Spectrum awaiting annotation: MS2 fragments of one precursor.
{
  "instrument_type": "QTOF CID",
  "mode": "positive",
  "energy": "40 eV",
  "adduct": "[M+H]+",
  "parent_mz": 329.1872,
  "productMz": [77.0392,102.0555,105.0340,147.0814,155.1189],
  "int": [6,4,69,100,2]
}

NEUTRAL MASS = 328.1787
PRECURSOR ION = C19H25N2O3+
FORMULA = C19H24N2O3
RDBE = 9
SMILES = O=C(NC1CN(C(=O)C2(c3ccccc3)CCCO2)C1)C1CCC1
